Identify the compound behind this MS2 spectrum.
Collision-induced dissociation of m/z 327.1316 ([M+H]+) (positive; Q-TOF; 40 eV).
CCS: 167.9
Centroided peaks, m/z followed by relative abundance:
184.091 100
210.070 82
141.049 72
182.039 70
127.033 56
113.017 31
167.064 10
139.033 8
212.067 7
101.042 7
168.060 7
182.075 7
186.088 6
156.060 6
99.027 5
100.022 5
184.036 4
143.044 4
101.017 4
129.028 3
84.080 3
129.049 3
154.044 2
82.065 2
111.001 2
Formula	C14H22N4OS2
Smiles	C1CN(c2nccs2)CCCN1C(=O)NCC1CCSC1
